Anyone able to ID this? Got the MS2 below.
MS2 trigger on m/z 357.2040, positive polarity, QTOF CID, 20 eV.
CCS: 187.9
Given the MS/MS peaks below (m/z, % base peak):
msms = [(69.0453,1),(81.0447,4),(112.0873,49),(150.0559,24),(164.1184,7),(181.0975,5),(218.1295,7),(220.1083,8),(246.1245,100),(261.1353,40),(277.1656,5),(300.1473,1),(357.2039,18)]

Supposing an [M+H]+ ion, M works out to 357.2040 - 1.0073 = 356.1967 Da.
Formula: C18H24N6O2, +1.8 ppm, RDBE 10 (one of 49 candidates at 10 ppm).
Fragment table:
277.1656 C14H21N4O2+, loss of C4H4N2
261.1353 C13H17N4O2+, loss of C5H8N2
246.1245 C13H16N3O2+, loss of C5H9N3
220.1083 C11H14N3O2+, loss of C7H11N3
218.1295 C12H16N3O+, loss of C6H9N3O
181.0975 C9H13N2O2+, loss of C9H12N4
164.1184 C9H14N3+, loss of C9H11N3O2
150.0559 C8H8NO2+, loss of C10H17N5
112.0873 C5H10N3+, loss of C13H15N3O2
Compound: Cc1c(C2C(C(=O)N(C)Cc3ncc[nH]3)CC(=O)N2C2CC2)cnn1C; Formula: C18H24N6O2
